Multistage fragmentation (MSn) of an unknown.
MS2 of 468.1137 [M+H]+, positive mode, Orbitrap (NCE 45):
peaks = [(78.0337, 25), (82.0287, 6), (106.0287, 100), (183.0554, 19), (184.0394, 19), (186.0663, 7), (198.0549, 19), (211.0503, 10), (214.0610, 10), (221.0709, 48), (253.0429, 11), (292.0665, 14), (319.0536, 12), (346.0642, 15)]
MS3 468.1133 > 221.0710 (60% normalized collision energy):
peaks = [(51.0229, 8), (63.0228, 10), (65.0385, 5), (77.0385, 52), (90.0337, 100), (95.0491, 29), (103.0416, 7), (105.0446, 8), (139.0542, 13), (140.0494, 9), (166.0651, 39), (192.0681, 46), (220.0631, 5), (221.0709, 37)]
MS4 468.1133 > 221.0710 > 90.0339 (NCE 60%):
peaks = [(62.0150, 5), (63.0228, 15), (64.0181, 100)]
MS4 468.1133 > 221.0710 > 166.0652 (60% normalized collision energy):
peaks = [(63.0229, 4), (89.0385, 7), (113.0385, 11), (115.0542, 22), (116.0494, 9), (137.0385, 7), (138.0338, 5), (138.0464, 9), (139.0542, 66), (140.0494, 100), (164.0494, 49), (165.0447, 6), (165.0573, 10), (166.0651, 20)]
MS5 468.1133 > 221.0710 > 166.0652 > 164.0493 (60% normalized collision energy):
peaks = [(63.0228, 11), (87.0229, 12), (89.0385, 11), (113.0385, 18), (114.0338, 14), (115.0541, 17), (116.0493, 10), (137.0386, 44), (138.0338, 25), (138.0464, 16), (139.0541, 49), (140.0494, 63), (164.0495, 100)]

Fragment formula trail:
C25H18N5O3S+ -(C11H9N3O2S)-> C14H9N2O+ -(C8H5NO)-> C6H4N+
C25H18N5O3S+ -(C11H9N3O2S)-> C14H9N2O+ -(C2HNO)-> C12H8N+ -(H2)-> C12H6N+
What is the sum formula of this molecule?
C25H17N5O3S
Can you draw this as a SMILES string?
O=C(NN=Cc1ccc(Sc2nc3ccccc3c(=O)n2-c2ccccc2)o1)c1ccncc1
